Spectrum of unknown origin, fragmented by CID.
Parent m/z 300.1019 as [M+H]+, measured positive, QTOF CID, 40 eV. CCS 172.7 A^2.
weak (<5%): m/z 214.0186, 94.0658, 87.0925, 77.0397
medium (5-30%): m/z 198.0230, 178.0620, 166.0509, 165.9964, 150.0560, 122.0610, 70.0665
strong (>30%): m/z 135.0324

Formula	C12H17N3O4S
Smiles	COC(=O)Nc1ccc(S(=O)(=O)NC2CCNC2)cc1
Name	methyl N-{4-[(pyrrolidin-3-yl)sulfamoyl]phenyl}carbamate
